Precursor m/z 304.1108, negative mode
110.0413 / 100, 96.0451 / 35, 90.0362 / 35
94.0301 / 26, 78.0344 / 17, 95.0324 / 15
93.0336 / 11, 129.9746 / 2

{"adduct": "[M-H]-", "neutral_mass": "305.1176", "formula": "C15H16FN3O3", "precursor_ion": "C15H15FN3O3-", "smiles": "CNC(=O)NC(=O)CN(Cc1ccco1)c1cccc(F)c1", "instrument": "Bruker timsTOF Pro 2", "collision_energy": "60 eV", "ccs": "174.4"}
